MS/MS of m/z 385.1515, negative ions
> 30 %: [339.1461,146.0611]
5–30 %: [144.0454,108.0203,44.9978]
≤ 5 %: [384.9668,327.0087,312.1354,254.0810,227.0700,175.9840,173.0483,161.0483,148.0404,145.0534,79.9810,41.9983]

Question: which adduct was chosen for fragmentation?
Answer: [M+HCOO]-
Question: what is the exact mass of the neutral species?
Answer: 340.1535
Question: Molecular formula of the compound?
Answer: C18H20N4O3
Question: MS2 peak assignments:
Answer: 339.1461 C18H19N4O3-, 146.0611 C9H8NO-, 144.0454 C9H6NO-, 108.0203 C4H2N3O-
Question: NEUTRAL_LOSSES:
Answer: CH2O2 (formic acid from the adduct) to 339.1461
Question: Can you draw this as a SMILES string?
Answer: C1(=O)CCc2cc(C(=O)Nc3cnn(CC4CCCO4)c3)ccc2N1
Question: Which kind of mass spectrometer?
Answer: Orbitrap ID-X
Question: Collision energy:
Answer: NCE 15/20/60 merged
